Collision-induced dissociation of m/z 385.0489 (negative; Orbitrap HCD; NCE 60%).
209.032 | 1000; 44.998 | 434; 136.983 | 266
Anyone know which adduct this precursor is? [M+Cl]-. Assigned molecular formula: C16H10F4N4O. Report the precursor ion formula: C16H10ClF4N4O-. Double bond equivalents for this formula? 12.
